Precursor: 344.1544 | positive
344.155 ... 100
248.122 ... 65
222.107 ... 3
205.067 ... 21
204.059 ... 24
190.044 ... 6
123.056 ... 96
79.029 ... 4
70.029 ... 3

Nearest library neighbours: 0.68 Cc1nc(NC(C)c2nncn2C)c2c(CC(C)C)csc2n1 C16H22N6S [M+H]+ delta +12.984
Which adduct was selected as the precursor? [M+H]+
Exact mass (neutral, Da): 343.1467
Possible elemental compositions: C17H21N5OS (+1.3 ppm), C12H25NO10 (-2.1 ppm), C11H24Cl2FN7 (+4.9 ppm), C9H19F6N5O2 (+8.2 ppm), C21H23ClFN (-9.3 ppm); 50 CHNOPSFCl formulas within 10 ppm
What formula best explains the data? C17H21N5OS
Fragment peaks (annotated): 248.122 C13H18N3S+, 204.059 C10H10N3S+, 123.056 C6H7N2O+
Count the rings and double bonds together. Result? 10
Q: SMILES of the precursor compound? Cc1nc(NCCn2cnccc2=O)c2c(CC(C)C)csc2n1
Instrument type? Bruker timsTOF Pro 2
Which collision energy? stepped 20/40/60 eV
Collision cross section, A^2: 182.2
